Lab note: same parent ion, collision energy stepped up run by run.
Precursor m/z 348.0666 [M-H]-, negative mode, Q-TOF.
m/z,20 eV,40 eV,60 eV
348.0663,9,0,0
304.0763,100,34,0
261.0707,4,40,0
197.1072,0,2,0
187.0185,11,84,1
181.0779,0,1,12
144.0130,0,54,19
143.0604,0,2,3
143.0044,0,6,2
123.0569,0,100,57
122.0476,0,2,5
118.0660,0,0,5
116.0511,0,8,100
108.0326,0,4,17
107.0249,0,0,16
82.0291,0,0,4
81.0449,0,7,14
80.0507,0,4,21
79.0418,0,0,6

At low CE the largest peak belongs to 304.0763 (C14H14N3O3S-); by high CE, 116.0511 (C8H6N-) is largest.
fragments	304.0763 C14H14N3O3S-; 261.0707 C13H13N2O2S-; 187.0185 C6H7N2O3S-; 144.0130 C5H6NO2S-; 123.0569 C6H7N2O-; 116.0511 C8H6N-; 108.0326 C5H4N2O-; 107.0249 C5H3N2O-
formula	C15H15N3O5S
smiles	Cn1cc(S(=O)(=O)N2CC(C(=O)O)c3ccccc32)cc1C(N)=O
name	1-[(5-carbamoyl-1-methyl-1H-pyrrol-3-yl)sulfonyl]-2,3-dihydro-1H-indole-3-carboxylic acid
